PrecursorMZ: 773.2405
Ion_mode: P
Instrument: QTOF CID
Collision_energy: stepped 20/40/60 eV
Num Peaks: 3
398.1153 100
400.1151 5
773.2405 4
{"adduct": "[2M+Na]+", "neutral_mass": "375.1253", "formula": "C18H21N3O4S"}
